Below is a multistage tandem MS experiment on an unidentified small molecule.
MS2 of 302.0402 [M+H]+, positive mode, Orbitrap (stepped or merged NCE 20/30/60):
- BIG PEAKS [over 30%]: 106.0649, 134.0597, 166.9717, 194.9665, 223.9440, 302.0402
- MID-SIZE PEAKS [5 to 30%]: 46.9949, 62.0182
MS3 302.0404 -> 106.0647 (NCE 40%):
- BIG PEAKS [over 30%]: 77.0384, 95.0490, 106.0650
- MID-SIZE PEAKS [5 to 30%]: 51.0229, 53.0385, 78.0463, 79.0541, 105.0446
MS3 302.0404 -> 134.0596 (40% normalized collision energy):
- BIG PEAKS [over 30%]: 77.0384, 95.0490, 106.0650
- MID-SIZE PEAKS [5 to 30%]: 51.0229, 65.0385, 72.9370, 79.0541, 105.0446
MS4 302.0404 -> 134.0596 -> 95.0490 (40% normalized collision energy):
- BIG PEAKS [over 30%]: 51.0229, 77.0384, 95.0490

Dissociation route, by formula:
C16H13ClNOS+ -(C9H5ClOS)-> C7H8N+
C16H13ClNOS+ -(C8H5ClS)-> C8H8NO+ -(C2HN)-> C6H7O+
Formula	C16H12ClNOS
Smiles	CN(C(=O)c1sc2ccccc2c1Cl)c1ccccc1
